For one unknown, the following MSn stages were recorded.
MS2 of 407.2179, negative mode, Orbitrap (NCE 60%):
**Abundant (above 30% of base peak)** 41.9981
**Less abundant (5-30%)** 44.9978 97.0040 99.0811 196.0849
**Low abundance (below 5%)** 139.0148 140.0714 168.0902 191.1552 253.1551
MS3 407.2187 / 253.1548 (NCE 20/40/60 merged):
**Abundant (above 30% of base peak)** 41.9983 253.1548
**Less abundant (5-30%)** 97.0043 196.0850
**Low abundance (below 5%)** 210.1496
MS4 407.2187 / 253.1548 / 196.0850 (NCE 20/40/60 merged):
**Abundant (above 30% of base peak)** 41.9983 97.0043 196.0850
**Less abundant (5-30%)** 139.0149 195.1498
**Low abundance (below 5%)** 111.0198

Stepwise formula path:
C21H31N2O6-, minus C8H10O3 gives C13H21N2O3-, minus C4H9 gives C9H12N2O3-
1. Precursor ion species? [M+HCOO]-
2. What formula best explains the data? C20H30N2O4
3. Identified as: Z-Ile-Leu-aldehyde
4. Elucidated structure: CCC(C)C(NC(=O)OCc1ccccc1)C(=O)NC(C=O)CC(C)C
